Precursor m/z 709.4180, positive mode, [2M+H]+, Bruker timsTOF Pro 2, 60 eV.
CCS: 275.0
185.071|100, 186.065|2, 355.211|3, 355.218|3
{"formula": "C20H26N4O2", "fragments": "355.211 C20H27N4O2+; 185.071 C11H9N2O+", "smiles": "CC1C(N2CCOCC2)CCN1C(=O)c1cn(C)nc1-c1ccccc1", "name": "4-[(2R,3R)-2-methyl-1-(1-methyl-3-phenyl-1H-pyrazole-4-carbonyl)pyrrolidin-3-yl]morpholine"}
